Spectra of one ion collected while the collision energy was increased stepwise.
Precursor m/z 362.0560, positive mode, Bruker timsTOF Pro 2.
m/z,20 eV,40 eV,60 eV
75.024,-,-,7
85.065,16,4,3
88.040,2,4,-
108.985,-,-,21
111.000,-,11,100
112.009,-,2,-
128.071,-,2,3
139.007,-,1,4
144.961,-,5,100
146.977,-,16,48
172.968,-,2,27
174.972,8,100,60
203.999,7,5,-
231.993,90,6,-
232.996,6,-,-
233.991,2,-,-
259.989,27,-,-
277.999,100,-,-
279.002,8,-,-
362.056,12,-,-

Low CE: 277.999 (C10H10Cl2NO4+) most intense. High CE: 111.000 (C6H4Cl+) most intense.
1. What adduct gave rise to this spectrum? [M+H]+
2. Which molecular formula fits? C15H17Cl2NO5
3. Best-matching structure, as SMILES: O=C(O)CN(C(=O)COc1ccc(Cl)cc1Cl)C1CCOCC1
